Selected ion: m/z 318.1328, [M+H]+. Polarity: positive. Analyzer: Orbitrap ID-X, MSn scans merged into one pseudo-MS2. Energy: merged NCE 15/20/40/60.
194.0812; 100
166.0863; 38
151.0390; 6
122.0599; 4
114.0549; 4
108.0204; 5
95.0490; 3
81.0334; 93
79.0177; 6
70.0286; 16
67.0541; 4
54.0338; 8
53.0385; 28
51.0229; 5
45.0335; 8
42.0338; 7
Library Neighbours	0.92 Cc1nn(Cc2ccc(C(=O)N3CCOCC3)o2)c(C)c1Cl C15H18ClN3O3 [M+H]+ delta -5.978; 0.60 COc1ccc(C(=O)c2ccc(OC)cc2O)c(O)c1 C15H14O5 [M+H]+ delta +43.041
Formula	C17H19NO5
Fragments	194.0812 C10H12NO3+; 166.0863 C9H12NO2+; 81.0334 C5H5O+
Smiles	COc1ccccc1OCc1ccc(C(=O)N2CCOCC2)o1
